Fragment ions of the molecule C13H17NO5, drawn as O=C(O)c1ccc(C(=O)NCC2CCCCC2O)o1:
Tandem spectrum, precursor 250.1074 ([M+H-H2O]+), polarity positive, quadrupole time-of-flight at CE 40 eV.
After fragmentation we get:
big peaks (over 30%): 139.003 [C6H3O4+]
mid-size peaks (5 to 30%): 93.071 [C7H9+]	95.013 [C5H3O2+]	95.085 [C7H11+]	138.020 [C6H4NO3+]	156.031 [C6H6NO4+]
small peaks (up to 5%): 79.055 [C6H7+]
CCS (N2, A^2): 164.2
